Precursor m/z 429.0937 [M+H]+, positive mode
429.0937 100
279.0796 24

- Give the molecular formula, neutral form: C21H20N2O4S2
- Peak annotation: 279.0796 C13H15N2O3S+
- Functional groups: carboxylic acid, amide, methoxy, thioether, benzene ring, thiazole
- Resolved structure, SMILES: COc1ccc(-c2nc(NC(=O)CSc3ccccc3)sc2CCC(=O)O)cc1
- Instrument: Orbitrap ID-X
- CE: 20% (normalized)
